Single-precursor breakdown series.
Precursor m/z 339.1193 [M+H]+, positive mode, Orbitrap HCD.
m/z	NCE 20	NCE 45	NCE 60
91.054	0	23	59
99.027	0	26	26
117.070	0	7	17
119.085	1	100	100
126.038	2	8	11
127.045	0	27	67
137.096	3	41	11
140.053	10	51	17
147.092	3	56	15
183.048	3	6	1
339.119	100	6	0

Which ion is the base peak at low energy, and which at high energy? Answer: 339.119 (C16H23N2O2S2+) and 119.085 (C9H11+), respectively.
Question: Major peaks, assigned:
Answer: 140.053 C7H10NS+, 127.045 C6H9NS+, 126.038 C6H8NS+, 119.085 C9H11+, 117.070 C9H9+
Question: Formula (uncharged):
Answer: C16H22N2O2S2
Question: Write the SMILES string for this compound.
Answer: Cc1nc(C)c(CCNS(=O)(=O)c2cc(C)c(C)cc2C)s1
